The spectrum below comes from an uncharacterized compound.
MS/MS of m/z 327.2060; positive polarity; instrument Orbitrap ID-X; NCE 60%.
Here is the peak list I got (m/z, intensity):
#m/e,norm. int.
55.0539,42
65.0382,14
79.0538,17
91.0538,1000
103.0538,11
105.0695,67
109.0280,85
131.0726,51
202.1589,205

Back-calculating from [M+H]+, 327.2060 - 1.0073 yields a neutral mass of 326.1987 Da.
Note: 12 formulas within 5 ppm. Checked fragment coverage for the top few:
C15H27ClN6 +0.5 ppm, 94%
C20H26N2O2 -2.2 ppm, 100%
C13H23FN8O +2.6 ppm, 94%
Fragment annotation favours C20H26N2O2, with a -2.2 ppm error and RDBE of 9.
Fragment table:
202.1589 C14H20N+, loss of C6H7NO2
131.0726 C9H9N+, loss of C11H18NO2
109.0280 C6H5O2+, loss of C14H22N2
105.0695 C8H9+, loss of C12H18N2O2
91.0538 C7H7+, loss of C13H20N2O2; benzyl/tropylium
Bond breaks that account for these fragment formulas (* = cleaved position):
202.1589 *N=C(C)c1ccc(CCCCCC)cc1
131.0726 *Cc1ccc(C(C)=N*)cc1
109.0280 *C(=O)c1ccoc1C
105.0695 *CCc1ccc(*)cc1
Structure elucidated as CCCCCCc1ccc(C(C)=NNC(=O)c2ccoc2C)cc1; its formula is C20H26N2O2.
